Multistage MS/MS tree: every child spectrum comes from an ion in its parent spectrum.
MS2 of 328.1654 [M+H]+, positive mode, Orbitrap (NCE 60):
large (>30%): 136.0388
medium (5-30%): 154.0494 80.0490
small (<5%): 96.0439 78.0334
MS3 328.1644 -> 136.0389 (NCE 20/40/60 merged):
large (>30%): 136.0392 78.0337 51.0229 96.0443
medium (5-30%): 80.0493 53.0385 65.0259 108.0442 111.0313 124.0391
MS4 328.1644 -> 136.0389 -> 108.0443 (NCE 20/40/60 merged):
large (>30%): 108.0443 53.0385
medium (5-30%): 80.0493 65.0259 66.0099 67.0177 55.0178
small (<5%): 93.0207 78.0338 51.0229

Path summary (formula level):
C18H22N3O3+ -(C11H16N2O)-> C7H6NO2+ -(CO)-> C6H6NO+
{"formula": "C18H21N3O3", "smiles": "COc1ncccc1C(=O)N1CCCC(COc2ccncc2)C1"}
